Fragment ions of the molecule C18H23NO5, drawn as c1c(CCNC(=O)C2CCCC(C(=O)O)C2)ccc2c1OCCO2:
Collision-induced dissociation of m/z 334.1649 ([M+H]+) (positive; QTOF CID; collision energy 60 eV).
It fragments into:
strong (>30%): 91.054 [C7H7+] 119.050 [C8H7O+] 163.076 [C10H11O2+]
medium (5-30%): 79.055 [C6H7+] 81.070 [C6H9+] 107.050 [C7H7O+] 115.054 [C9H7+] 117.071 [C9H9+]
CCS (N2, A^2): 178.8
